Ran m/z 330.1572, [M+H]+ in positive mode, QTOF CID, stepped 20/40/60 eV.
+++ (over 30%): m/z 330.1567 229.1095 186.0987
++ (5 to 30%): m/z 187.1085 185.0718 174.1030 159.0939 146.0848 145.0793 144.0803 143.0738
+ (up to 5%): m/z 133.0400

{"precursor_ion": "C16H20N5O3+", "fragments": "229.1095 C12H13N4O+; 174.1030 C10H12N3+; 133.0400 C7H5N2O+", "formula": "C16H19N5O3", "rdbe": "10", "smiles": "Cc1cc(C)n(-c2ccc(CNC(=O)N3CC(C(=O)O)C3)cn2)n1"}
